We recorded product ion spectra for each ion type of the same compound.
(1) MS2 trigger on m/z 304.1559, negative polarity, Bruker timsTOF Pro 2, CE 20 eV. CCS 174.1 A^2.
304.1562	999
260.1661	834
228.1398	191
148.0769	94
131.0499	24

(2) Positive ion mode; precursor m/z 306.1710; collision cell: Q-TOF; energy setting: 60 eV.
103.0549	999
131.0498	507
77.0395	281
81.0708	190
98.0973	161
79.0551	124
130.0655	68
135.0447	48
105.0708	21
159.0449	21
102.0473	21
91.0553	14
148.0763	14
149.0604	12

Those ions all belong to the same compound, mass 305.1632 from 304.1559 as [M-H]-; 305.1637 from 306.1710 as [M+H]+.
Chemical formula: C17H23NO4. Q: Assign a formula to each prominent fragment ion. from the [M+H]+ precursor, 131.0498 C9H7O+, 103.0549 C8H7+, 98.0973 C6H12N+, 81.0708 C6H9+, 77.0395 C6H5+. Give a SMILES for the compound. COC1CCCCC1NC(=O)CCc1ccccc1C(=O)O. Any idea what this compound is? 2-(2-{[(1S,2S)-2-methoxycyclohexyl]carbamoyl}ethyl)benzoic acid.
